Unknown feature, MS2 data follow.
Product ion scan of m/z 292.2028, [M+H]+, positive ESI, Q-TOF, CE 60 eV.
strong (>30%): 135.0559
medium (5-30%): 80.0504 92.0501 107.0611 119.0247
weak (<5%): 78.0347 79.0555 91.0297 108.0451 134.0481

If [M+H]+ is correct, the neutral compound is 292.2028 - 1.0073 = 291.1955 Da.
Formula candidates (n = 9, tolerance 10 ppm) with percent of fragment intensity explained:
C9H25N9S +0.6 ppm, 7%
C16H25N3O2 +2.9 ppm, 99%
C11H26ClN7 +5.8 ppm, 78%
C9H22FN9O +8.2 ppm, 10%
C16H25N3O2 (+2.9 ppm, RDBE 6) gives the best fit to the product ions.
Can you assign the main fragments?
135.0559 C7H7N2O+, loss of C9H19NO
134.0481 C7H6N2O+, loss of C9H20NO
119.0247 C6H3N2O+, loss of C10H23NO
107.0611 C6H7N2+, loss of C10H19NO2
92.0501 C6H6N+, loss of C10H20N2O2
80.0504 C5H6N+, loss of C11H20N2O2
Parts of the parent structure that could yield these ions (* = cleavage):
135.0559 *C(=O)Nc1cncc(C)c1
134.0481 *C(=O)Nc1cncc(C)c1
119.0247 *C(=O)Nc1cncc(*)c1
107.0611 *Nc1cncc(C)c1
Record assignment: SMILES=O=C(Nc1cncc(C)c1)N(CCC)CC1CCCCO1; formula=C16H25N3O2
